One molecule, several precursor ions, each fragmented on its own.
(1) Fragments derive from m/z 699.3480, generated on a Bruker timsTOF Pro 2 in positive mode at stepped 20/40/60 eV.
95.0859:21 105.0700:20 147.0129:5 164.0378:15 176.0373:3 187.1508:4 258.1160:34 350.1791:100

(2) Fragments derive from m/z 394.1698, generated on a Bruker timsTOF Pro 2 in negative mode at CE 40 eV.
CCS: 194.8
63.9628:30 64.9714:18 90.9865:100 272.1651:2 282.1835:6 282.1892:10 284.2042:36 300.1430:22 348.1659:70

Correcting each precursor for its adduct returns 349.1704 from 699.3480 as [2M+H]+; 349.1716 from 394.1698 as [M+HCOO]-.
Question: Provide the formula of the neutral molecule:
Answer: C19H27NO3S
Question: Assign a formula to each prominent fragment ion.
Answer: from the [M+HCOO]- precursor, 348.1659 C19H26NO3S-, 284.2042 C19H26NO-, 90.9865 C2H3O2S-, 64.9714 HO2S-, 63.9628 O2S-
Question: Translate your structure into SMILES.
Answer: Cc1ccccc1C1(CNC(=O)C2CCS(=O)(=O)C2)CCCCC1
